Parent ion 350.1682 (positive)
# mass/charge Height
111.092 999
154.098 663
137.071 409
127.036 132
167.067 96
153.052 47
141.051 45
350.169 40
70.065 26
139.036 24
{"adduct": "[M+H]+", "formula": "C18H21F2N3O2", "groups": "amide; benzene ring; pyrazole; aryl fluoride", "smiles": "Cc1nn(C)c(C)c1C(=O)NC1(c2ccc(F)cc2F)CCOCC1", "instrument": "Bruker timsTOF Pro 2", "collision_energy": "40 eV", "ccs": "184.0"}
